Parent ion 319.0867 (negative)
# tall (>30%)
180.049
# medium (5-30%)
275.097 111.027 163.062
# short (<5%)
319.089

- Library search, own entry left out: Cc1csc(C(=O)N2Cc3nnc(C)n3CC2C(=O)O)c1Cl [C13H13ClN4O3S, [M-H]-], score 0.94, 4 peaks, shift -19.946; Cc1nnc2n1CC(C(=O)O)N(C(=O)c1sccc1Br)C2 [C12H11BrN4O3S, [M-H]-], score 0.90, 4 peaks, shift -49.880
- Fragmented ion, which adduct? [M-H]-
- Which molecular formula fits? C14H16N4O3S
- Major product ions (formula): 275.097 C13H15N4OS-, 180.049 C9H10NOS-, 111.027 C6H7S-
- What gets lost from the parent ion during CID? CO2 (carbon dioxide) to 275.097
- What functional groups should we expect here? carboxylic acid, amide, thiophene
- Structure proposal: Cc1cc(C(=O)N2Cc3nnc(C)n3CC2C(=O)O)sc1C
- Instrument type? Bruker timsTOF Pro 2
- CE: 20 eV
- CCS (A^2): 191.4
